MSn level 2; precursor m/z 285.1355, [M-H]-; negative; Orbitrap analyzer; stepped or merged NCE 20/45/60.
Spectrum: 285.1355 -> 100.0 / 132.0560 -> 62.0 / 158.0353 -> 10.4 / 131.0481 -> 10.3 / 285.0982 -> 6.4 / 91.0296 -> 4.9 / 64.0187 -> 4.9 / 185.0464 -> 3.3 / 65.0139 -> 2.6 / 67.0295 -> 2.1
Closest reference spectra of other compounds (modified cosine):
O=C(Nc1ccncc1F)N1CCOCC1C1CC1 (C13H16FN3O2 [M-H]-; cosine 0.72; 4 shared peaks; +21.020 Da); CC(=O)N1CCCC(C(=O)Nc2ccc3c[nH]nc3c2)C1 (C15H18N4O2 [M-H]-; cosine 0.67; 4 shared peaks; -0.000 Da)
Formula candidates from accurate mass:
C15H18N4O2 (-0.7 ppm), C12H22ClF3N2 (+1.5 ppm), C7H20ClFN8O (-1.7 ppm), C9H24Cl2N6 (-4.1 ppm); 14 CHNOPSFCl formulas within 5 ppm
Give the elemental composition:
C15H18N4O2
Q: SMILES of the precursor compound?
CC1(C)OCC2CC21NC(=O)c1cnn2ccc(N)cc12
Putative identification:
5-amino-N-{2,2-dimethyl-3-oxabicyclo[3.1.0]hexan-1-yl}pyrazolo[1,5-a]pyridine-3-carboxamide
